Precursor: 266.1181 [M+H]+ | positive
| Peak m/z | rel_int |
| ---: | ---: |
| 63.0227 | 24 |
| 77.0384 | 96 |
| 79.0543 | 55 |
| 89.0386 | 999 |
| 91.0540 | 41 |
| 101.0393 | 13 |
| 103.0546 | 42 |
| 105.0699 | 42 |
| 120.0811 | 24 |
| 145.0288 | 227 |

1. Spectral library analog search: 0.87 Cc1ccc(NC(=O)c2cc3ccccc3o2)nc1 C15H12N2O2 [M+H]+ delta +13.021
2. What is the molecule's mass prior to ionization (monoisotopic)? 265.1103
3. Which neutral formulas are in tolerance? C9H17ClFN5O (+1.0 ppm), C17H15NO2 (+2.1 ppm), C12H15F4NO (+7.0 ppm); 17 CHNOPSFCl formulas within 10 ppm
4. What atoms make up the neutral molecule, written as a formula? C17H15NO2
5. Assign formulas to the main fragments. 145.0288 C9H5O2+, 105.0699 C8H9+, 103.0546 C8H7+, 91.0540 C7H7+, 89.0386 C7H5+, 77.0384 C6H5+
6. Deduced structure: c1ccc2oc(C(=O)Nc3cc(C)ccc3C)cc2c1
7. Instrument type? Bruker timsTOF Pro 2
8. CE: 60 eV
9. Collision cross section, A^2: 163.4
